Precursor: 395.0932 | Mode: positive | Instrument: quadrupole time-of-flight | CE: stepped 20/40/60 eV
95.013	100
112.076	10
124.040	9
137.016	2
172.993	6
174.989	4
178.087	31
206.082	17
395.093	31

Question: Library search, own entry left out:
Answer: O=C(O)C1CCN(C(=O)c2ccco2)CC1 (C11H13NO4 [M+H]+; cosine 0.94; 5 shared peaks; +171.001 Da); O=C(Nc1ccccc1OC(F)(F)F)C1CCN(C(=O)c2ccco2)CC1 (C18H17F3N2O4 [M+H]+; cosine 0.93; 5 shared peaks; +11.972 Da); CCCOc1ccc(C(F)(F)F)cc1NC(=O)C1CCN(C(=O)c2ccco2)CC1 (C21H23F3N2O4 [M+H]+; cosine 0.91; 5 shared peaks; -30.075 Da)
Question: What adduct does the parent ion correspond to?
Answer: [M+H]+
Question: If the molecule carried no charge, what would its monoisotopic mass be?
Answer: 394.0851
Question: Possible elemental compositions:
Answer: C19H20Cl2N2O3 (+2.1 ppm), C13H20ClF4N2O3P (+5.8 ppm), C11H21ClF2N4O5S (-7.6 ppm), C10H13ClF2N10O3 (+7.8 ppm), C9H21F2N6O3PS2 (+9.4 ppm); 201 CHNOPSFCl formulas within 10 ppm
Question: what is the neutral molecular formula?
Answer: C19H20Cl2N2O3
Question: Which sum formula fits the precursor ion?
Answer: C19H21Cl2N2O3+
Question: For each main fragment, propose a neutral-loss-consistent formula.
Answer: 206.082 C11H12NO3+, 178.087 C10H12NO2+, 124.040 C6H6NO2+, 112.076 C6H10NO+, 95.013 C5H3O2+
Question: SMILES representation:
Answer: O=C(NCCc1ccc(Cl)cc1Cl)C1CCN(C(=O)c2ccco2)CC1
